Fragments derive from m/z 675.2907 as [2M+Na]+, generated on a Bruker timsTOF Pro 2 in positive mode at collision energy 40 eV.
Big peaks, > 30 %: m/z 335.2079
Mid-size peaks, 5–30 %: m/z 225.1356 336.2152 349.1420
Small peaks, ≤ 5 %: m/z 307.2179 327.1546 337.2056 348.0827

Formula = C15H23ClN4O2
Rdbe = 6
Smiles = Cn1cc(Cl)c(CNC(=O)N2CCC(OC3CCC3)CC2)n1
